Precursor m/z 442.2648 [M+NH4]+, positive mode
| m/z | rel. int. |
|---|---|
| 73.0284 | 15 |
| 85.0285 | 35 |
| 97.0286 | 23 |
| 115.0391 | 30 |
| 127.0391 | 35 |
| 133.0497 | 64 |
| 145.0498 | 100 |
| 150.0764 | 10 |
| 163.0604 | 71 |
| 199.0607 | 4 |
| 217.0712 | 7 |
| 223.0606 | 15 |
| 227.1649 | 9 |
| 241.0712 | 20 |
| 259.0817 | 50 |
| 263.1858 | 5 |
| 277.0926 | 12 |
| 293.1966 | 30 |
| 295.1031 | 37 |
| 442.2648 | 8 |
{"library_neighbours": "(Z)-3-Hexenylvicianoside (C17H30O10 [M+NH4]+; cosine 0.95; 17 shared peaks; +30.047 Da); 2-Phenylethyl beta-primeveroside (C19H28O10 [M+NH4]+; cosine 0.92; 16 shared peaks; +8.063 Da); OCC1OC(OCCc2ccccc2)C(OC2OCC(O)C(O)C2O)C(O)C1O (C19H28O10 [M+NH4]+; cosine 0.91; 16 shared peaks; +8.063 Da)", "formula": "C19H36O10", "fragments": "163.0604 C6H11O5+, 145.0498 C6H9O4+, 133.0497 C5H9O4+", "class": "Fatty Acyls / Fatty acyl glycosides", "np_class": "Fatty acids > Fatty acyl glycosides", "name": "(2R,3R,4S,5S,6R)-2-octoxy-6-[[(2S,3R,4S,5R)-3,4,5-trihydroxyoxan-2-yl]oxymethyl]oxane-3,4,5-triol", "smiles": "CCCCCCCCOC1OC(COC2OCC(O)C(O)C2O)C(O)C(O)C1O", "main_genus": "Rhodiola", "instrument": "Orbitrap ID-X", "collision_energy": "NCE 15%"}
